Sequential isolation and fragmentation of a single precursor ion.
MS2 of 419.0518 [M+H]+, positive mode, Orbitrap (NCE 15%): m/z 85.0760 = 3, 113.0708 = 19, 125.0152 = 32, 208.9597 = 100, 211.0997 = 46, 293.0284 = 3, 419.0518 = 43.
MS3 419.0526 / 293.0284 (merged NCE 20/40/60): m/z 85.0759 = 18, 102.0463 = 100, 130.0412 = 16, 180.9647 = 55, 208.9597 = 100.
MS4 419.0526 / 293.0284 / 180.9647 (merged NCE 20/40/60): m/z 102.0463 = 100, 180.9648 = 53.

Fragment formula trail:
C20H21BrClN2O+, minus C7H7Cl gives C13H14BrN2O+, minus C5H8N2O gives C8H6Br+
- Elemental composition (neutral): C20H20BrClN2O
- SMILES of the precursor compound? O=C(C=Cc1ccc(Br)cc1)N1CCN(Cc2ccc(Cl)cc2)CC1
